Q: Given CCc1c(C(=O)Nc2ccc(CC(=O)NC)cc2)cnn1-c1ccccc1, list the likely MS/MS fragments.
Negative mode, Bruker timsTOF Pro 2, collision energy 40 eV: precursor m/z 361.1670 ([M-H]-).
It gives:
+++ (above 30% of base peak): 92.0509 [C6H6N-] 171.0930 [C11H11N2-]
++ (5-30%): 78.0355 [C5H4N-] 116.0505 [C8H6N-] 132.0462 [C8H6NO-] 163.0882 [C9H11N2O-]
+ (below 5%): 144.0822
Ion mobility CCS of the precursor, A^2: 201.7
